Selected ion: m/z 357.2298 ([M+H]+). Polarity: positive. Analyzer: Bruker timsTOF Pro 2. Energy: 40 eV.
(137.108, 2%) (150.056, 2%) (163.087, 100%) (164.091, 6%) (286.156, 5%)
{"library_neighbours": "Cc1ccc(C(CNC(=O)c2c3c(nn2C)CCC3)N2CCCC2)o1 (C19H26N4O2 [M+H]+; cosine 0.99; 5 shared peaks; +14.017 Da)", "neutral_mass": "356.2212", "formula": "C20H28N4O2", "precursor_ion": "C20H29N4O2+", "neutral_losses": "C4H9N (pyrrolidine) to 286.156", "rdbe": "9", "smiles": "Cc1ccc(C(CNC(=O)c2c3c(nn2C)CCCC3)N2CCCC2)o1"}
